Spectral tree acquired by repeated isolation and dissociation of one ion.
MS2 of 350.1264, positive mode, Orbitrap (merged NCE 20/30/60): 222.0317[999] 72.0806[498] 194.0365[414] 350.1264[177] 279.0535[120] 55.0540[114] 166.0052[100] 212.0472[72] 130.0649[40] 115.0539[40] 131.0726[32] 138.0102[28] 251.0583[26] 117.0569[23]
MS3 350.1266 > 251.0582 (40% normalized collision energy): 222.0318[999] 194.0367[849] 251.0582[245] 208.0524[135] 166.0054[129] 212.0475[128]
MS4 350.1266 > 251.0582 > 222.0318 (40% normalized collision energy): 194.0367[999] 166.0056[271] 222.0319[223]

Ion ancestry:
C17H21ClN3O3+ -(C5H9NO)-> C12H12ClN2O2+ -(CH3N)-> C11H9ClNO2+
Question: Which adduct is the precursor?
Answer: [M+H]+
Question: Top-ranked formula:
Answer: C17H20ClN3O3
Question: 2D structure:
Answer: C1(C)(C)CNC(=O)CN1C(=O)c1cc(N2CCCC2=O)ccc1Cl
Question: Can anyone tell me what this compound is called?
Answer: 4-[2-chloro-5-(2-oxopyrrolidin-1-yl)benzoyl]-5,5-dimethylpiperazin-2-one
